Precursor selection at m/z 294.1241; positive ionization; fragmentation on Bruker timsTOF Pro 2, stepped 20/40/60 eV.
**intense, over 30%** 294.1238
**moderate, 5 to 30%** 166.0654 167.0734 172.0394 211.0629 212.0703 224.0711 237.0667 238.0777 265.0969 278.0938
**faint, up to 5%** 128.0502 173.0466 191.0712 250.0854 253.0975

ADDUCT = [M+H]+
FORMULA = C17H15N3O2
SMILES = Cc1nn(C)cc1C=Cc1ccc2cc(C(=O)O)ccc2n1
